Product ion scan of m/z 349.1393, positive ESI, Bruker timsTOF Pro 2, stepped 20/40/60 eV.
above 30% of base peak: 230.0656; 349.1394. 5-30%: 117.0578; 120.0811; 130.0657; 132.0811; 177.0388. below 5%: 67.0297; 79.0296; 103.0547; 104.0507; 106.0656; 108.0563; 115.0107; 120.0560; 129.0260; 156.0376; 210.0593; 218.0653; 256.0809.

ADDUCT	[M+H]+
FORMULA	C16H15F3N6
SMILES	Cc1cc(N2CCC(c3ccncc3)C2)n2nc(C(F)(F)F)nc2n1
